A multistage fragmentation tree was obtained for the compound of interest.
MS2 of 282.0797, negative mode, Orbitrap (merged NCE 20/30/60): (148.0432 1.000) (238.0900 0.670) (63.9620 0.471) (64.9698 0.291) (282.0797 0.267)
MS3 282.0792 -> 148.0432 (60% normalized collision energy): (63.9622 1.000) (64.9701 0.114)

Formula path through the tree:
C13H16NO4S- -(C8H6O2)-> C5H10NO2S-
Question: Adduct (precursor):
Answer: [M-H]-
Question: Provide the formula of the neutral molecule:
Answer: C13H17NO4S
Question: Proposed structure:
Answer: Cc1ccc(S(=O)(=O)N2CCCCC2)cc1C(=O)O
